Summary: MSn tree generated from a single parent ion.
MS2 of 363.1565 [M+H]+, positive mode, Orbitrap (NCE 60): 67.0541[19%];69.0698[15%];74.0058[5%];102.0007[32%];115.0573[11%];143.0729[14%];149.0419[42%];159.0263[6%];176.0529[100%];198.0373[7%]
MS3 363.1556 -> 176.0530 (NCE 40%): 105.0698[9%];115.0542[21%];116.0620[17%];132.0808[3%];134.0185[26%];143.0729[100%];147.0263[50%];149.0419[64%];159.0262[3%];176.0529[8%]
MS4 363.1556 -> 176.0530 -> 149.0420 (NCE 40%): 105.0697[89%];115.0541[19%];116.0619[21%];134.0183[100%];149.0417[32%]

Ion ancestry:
C19H27N2OS2+ -(C9H17NOS)-> C10H10NS+ -(CHN)-> C9H9S+
1. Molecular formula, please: C19H26N2OS2
2. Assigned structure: CN(C)C(CNC(=O)CSC1CCCC1)c1csc2ccccc12
